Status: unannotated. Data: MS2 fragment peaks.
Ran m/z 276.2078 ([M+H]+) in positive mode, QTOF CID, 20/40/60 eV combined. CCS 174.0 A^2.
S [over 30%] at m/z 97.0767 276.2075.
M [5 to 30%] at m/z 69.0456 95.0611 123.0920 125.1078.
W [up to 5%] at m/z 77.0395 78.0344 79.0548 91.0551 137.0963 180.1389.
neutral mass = 275.1998
precursor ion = C16H26N3O+
fragments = 180.1389 C11H18NO+; 137.0963 C9H13O+; 125.1078 C7H13N2+; 123.0920 C7H11N2+; 97.0767 C5H9N2+; 95.0611 C5H7N2+; 91.0551 C7H7+; 69.0456 C3H5N2+
formula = C16H25N3O
rdbe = 6
groups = secondary amine; pyrazole
smiles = CCn1cc(C(C)NC2C3CCOC3C23CCC3)cn1
